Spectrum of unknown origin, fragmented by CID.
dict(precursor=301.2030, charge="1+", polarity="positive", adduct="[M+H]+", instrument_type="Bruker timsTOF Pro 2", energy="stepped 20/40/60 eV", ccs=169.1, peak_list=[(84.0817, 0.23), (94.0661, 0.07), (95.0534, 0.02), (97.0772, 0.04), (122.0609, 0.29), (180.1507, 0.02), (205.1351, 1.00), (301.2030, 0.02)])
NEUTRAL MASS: 300.1950
FRAGMENTS: 205.1351 C12H17N2O+; 122.0609 C7H8NO+; 84.0817 C5H10N+
FORMULA: C17H24N4O
RDBE: 8
NAME: 2-{[2-(1-ethyl-1H-imidazol-2-yl)piperidin-1-yl]methyl}-6-methylpyridin-3-ol
SMILES: CCn1ccnc1C1CCCCN1Cc1nc(C)ccc1O
